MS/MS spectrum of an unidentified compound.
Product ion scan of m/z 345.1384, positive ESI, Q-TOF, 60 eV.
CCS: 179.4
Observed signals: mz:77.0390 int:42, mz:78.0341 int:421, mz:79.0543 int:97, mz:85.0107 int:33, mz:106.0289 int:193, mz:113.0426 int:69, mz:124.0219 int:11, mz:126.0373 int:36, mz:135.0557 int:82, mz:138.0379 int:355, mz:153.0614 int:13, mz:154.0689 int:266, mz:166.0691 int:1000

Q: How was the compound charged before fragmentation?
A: [M+H]+
Q: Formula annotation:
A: C17H20N4O2S
Q: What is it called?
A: 2-[(pyridin-2-yl)formamido]-N-[2-(4,5,6,7-tetrahydro-1,3-benzothiazol-2-yl)ethyl]acetamide
Q: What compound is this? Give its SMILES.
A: O=C(CNC(=O)c1ccccn1)NCCc1nc2c(s1)CCCC2
